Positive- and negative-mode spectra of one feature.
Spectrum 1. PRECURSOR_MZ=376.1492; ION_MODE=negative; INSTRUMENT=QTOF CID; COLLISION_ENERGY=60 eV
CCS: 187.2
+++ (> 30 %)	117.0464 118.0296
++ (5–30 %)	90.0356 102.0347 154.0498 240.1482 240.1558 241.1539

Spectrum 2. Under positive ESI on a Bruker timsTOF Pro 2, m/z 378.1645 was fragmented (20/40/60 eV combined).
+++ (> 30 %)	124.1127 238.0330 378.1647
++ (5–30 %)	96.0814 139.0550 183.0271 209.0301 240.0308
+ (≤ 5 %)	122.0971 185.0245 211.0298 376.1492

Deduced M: 377.1565 from 376.1492 as [M-H]-, 377.1572 from 378.1645 as [M+H]+.
Formula: C22H23N3OS
Fragments: from the [M-H]- precursor, 118.0296 C7H4NO-; 102.0347 C7H4N-; 90.0356 C6H4N-
Smiles: N#Cc1ccccc1Sc1ccccc1C(=O)NC1CCN2CCCCC12
